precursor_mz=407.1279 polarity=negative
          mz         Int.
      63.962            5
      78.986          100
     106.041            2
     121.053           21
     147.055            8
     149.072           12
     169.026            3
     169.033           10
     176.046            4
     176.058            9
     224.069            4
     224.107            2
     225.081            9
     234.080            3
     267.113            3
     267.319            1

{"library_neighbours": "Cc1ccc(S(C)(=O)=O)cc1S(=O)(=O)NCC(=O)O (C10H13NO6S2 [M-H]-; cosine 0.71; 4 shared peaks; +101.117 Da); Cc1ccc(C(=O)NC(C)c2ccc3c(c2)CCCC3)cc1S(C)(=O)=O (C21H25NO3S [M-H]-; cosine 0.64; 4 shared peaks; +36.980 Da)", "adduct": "[M+HCOO]-", "neutral_mass": "362.1300", "formula": "C18H22N2O4S", "precursor_ion": "C19H23N2O6S-", "smiles": "COc1c(C)cnc(CNC(=O)c2cc(S(C)(=O)=O)ccc2C)c1C", "instrument": "Bruker timsTOF Pro 2", "collision_energy": "60 eV", "ccs": "192.6"}
